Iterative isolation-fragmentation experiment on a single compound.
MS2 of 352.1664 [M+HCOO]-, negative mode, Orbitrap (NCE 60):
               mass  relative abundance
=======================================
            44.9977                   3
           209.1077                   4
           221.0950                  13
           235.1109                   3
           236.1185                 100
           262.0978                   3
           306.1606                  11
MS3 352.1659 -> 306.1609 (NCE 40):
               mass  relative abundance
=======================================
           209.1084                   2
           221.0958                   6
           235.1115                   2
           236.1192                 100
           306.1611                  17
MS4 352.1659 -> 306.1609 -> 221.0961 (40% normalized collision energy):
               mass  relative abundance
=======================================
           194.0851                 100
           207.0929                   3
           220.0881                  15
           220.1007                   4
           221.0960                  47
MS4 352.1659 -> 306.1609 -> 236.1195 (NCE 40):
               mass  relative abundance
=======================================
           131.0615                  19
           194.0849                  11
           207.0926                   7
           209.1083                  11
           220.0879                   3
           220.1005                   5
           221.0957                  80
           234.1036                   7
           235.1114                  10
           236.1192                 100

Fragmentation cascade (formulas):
C20H22N3O3- -(CH2O2)-> C19H20N3O- -(C4H6O)-> C15H14N3-
Q: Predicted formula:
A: C19H21N3O
Q: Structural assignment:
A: CCCC(=O)Nc1cc(-c2nc3ccc(C)cc3[nH]2)ccc1C
Q: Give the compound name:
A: N-[2-METHYL-5-(6-METHYL-1H-1,3-BENZODIAZOL-2-YL)PHENYL]BUTANAMIDE
